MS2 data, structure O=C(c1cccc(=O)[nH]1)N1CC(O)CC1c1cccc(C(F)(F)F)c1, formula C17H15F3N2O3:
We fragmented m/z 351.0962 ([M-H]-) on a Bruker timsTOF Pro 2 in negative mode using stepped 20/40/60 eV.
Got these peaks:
* 84.0099(5.2)
* 94.0303(77.1) (C5H4NO-)
* 138.0201(8.9)
* 148.0280(9.5) (C7H4N2O2-)
* 151.0516(14.3) (C7H7N2O2-)
* 179.0466(22.8) (C8H7N2O3-)
* 210.0539(4.1) (C11H7F3N-)
* 292.0460(6.0) (C14H7F3N2O2-)
* 305.0546(5.6) (C15H8F3N2O2-)
* 307.0701(3.7) (C15H10F3N2O2-)
* 333.0863(13.4) (C17H12F3N2O2-)
* 351.0963(100.0) (C17H14F3N2O3-)
CCS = 178.7
